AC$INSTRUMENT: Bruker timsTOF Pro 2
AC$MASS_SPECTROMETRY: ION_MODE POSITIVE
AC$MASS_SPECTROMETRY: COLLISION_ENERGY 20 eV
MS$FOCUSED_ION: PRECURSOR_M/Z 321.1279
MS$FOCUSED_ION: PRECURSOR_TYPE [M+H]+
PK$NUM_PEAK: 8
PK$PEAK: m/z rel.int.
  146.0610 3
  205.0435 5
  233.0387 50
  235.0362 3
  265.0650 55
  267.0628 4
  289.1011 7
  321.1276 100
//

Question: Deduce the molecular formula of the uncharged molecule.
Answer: C16H20N2O3S
Question: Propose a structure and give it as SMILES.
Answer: COC(=O)C(C)Sc1nc2ccccc2c(=O)n1CC(C)C
